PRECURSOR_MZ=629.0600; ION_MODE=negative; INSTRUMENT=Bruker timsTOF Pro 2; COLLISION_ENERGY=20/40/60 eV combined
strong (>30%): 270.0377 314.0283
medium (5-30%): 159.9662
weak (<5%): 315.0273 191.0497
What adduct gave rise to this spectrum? [2M-H]-. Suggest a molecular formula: C11H13N3O4S2. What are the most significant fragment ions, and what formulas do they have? 270.0377 C10H12N3O2S2-. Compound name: 3-methyl-5-[methyl(1-methyl-1H-pyrazol-4-yl)sulfamoyl]thiophene-2-carboxylic acid. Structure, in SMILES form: Cc1cc(S(=O)(=O)N(C)c2cnn(C)c2)sc1C(=O)O.
